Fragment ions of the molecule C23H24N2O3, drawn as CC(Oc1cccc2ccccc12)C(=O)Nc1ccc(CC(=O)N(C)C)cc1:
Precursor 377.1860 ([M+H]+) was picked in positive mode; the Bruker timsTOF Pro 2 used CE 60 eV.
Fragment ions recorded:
strong (>30%): 132.082 [C9H10N+] 119.086 162.092 [C10H12NO+] 160.077 [C10H10NO+] 106.066 [C7H8N+] 91.054 [C7H7+] 128.063 [C10H8+]
medium (5-30%): 117.070 [C9H9+] 134.096 [C9H12N+] 153.071 [C12H9+] 115.054 [C9H7+] 127.055 [C10H7+] 152.063 [C12H8+] 105.070 143.086 [C11H11+] 171.081 [C12H11O+] 145.064 [C10H9O+] 72.045 [C3H6NO+] 144.084
